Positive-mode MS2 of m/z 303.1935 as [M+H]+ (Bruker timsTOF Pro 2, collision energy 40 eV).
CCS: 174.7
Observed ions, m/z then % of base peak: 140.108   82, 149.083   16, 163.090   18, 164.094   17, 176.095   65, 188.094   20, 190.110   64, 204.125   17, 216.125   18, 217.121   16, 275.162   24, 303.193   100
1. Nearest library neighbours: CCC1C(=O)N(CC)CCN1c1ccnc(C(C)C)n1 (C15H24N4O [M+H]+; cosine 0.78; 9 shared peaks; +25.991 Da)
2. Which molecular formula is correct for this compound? C15H22N6O
3. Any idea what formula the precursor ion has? C15H23N6O+
4. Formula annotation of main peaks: 190.110 C9H12N5+, 176.095 C8H10N5+, 140.108 C8H14NO+
5. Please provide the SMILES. CCC1C(=O)N(CC)CCN1c1nc(C)nc2c1cnn2C
